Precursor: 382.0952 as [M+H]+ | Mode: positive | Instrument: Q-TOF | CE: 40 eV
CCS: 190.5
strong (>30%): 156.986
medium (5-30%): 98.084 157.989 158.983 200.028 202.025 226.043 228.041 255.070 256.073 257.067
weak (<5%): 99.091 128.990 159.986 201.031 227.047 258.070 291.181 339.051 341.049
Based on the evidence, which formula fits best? C15H16ClF4N3O2
Annotated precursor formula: C15H17ClF4N3O2+
Report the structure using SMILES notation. O=C(CN1CCN(C(=O)c2cc(Cl)ccc2F)CC1)NCC(F)(F)F
What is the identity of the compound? 2-[4-(5-chloro-2-fluorobenzoyl)piperazin-1-yl]-N-(2,2,2-trifluoroethyl)acetamide
